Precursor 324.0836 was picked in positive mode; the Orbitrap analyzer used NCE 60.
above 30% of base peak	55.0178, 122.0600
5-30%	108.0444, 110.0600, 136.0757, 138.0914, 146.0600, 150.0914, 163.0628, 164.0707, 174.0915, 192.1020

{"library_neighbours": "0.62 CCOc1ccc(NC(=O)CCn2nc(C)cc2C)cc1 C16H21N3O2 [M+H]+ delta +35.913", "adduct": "[M+H]+", "neutral_mass": "323.0762", "candidate_formulas": "C14H17N3O2S2 (+0.3 ppm), C14H14F5NS (-1.2 ppm), C13H17Cl2F2N3 (-1.3 ppm); 39 CHNOPSFCl formulas within 5 ppm", "formula": "C14H17N3O2S2", "name": "N-(4-ethoxyphenyl)-3-[(5-methyl-1,3,4-thiadiazol-2-yl)sulfanyl]propanamide", "smiles": "CCOc1ccc(NC(=O)CCSc2nnc(C)s2)cc1"}
